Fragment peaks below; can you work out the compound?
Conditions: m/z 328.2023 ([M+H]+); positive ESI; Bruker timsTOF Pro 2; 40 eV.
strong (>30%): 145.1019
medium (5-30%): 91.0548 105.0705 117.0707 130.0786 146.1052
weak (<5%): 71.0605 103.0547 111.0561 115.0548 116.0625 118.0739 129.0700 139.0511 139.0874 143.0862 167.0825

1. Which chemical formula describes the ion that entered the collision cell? C19H26N3O2+
2. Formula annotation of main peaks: 145.1019 C11H13+, 117.0707 C9H9+, 91.0548 C7H7+
3. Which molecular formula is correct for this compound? C19H25N3O2
4. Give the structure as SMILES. CCc1noc(CCCC(=O)NC2CCCCc3ccccc32)n1
5. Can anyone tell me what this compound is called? 4-(3-ethyl-1,2,4-oxadiazol-5-yl)-N-{6,7,8,9-tetrahydro-5H-benzo[7]annulen-5-yl}butanamide
